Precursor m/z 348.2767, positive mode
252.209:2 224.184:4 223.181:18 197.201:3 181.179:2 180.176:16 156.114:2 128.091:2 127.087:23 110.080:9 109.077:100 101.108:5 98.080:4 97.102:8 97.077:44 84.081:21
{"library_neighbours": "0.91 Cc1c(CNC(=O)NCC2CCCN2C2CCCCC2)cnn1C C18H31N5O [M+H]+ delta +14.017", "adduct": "[M+H]+", "neutral_mass": "347.2685", "formula": "C19H33N5O", "precursor_ion": "C19H34N5O+", "fragments": "223.181 C13H23N2O+; 180.176 C12H22N+; 127.087 C6H11N2O+; 109.077 C6H9N2+; 101.108 C5H13N2+; 97.102 C7H13+; 97.077 C5H9N2+; 84.081 C5H10N+", "diagnostic_ions": "84.081 = tetrahydropyridinium (piperidine type)", "smiles": "Cc1c(CNC(=O)NC2CCN(C3CCC(C)CC3)CC2)cnn1C", "name": "3-[(1,5-dimethyl-1H-pyrazol-4-yl)methyl]-1-[1-(4-methylcyclohexyl)piperidin-4-yl]urea", "instrument": "Bruker timsTOF Pro 2", "collision_energy": "40 eV", "ccs": "189.7"}
